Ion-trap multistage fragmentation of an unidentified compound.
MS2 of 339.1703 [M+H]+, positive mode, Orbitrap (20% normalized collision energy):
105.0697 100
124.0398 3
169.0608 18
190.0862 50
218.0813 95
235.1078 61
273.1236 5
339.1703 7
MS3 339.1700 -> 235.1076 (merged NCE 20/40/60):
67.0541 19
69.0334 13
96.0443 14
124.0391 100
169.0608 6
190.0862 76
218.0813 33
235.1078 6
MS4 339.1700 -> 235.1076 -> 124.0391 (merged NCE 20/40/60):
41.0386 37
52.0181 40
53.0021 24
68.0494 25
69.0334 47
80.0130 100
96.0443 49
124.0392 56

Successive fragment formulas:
C20H23N2O3+ -(C8H8)-> C12H15N2O3+ -(C6H9NO)-> C6H6NO2+
{"formula": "C20H22N2O3", "smiles": "CC(NC(=O)C(C)N1C(=O)C2C3C=CC(C3)C2C1=O)c1ccccc1", "name": "2-(1,3-dioxo-1,3,3a,4,7,7a-hexahydro-2H-4,7-methanoisoindol-2-yl)-N-(1-phenylethyl)propanamide"}
